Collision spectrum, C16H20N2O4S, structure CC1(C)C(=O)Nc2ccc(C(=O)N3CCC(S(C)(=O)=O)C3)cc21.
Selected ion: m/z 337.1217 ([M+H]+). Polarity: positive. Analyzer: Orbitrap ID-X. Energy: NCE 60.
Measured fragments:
115.0538 4 C9H7+
117.0569 15 C8H7N+
132.0803 12 C9H10N+
145.0518 7 C9H7NO+
160.0752 75 C10H10NO+
173.0469 21 C10H7NO2+
178.0860 13
188.0703 100 C11H10NO2+
